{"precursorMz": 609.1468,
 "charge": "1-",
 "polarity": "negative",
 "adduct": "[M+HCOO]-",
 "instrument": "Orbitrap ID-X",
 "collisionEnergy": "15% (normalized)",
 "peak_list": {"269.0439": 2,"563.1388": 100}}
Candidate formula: C26H28O14
Peak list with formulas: 563.1388 C26H27O14-
Structural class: Flavonoids / Flavonoid glycosides
Identify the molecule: apiin
Predicted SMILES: O=c1cc(-c2ccc(O)cc2)oc2cc(OC3OC(CO)C(O)C(O)C3OC3OCC(O)(CO)C3O)cc(O)c12
From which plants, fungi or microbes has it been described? Petroselinum crispum, Linum salsoloides, Limonium axillare, Lens culinaris and 1 more
